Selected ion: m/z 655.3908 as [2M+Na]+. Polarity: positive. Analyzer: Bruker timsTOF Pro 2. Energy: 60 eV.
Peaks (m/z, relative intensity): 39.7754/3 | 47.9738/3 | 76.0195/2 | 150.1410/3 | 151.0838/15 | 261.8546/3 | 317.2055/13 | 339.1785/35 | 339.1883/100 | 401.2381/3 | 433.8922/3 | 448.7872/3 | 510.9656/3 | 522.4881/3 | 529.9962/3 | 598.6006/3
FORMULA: C16H24N6O
SMILES: Cc1cc(NC(=O)NCCc2cn[nH]c2)nn1C1CCCCC1
